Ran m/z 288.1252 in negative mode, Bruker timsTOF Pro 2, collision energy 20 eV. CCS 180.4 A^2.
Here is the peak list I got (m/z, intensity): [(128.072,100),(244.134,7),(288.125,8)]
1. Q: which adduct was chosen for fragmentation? [M-H]-
2. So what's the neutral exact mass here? 289.1314
3. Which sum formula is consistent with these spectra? C16H19NO4
4. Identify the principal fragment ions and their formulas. 244.134 C15H18NO2-, 128.072 C6H10NO2-
5. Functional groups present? carboxylic acid; amide; benzene ring; pyrrolidine
6. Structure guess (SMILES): O=C(O)CC1CCCN1C(=O)Cc1ccc2c(c1)CCO2
7. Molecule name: 2-{1-[2-(2,3-dihydro-1-benzofuran-5-yl)acetyl]pyrrolidin-2-yl}acetic acid
